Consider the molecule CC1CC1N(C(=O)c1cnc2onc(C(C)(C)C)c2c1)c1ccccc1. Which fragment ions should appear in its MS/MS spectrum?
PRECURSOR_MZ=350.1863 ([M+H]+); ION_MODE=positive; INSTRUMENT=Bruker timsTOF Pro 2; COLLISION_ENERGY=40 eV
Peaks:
ms2 = [(106.066, 0.251), (120.032, 0.576), (132.081, 0.440), (147.020, 1.000), (148.113, 0.422), (149.035, 0.306), (173.071, 0.253), (175.088, 0.228), (197.071, 0.246), (224.082, 0.460), (240.077, 0.258), (252.077, 0.660)]
Ion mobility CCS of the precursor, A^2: 187.1
